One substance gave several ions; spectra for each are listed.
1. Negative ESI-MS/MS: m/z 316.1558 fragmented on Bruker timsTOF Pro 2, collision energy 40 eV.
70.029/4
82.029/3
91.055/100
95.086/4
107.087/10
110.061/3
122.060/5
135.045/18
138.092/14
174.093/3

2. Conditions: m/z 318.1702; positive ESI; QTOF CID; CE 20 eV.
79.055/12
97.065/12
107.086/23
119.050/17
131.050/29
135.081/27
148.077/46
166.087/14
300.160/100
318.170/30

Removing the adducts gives 317.1631 from 316.1558 as [M-H]-, 317.1629 from 318.1702 as [M+H]+.
FORMULA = C18H23NO4
FRAGMENTS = from the [M-H]- precursor, 138.092 C8H12NO-; 135.045 C8H7O2-; 122.060 C7H8NO-; 107.087 C8H11-; 91.055 C7H7-
SMILES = O=C(O)c1ccc(CCNC(=O)C2CC2C2CCOCC2)cc1
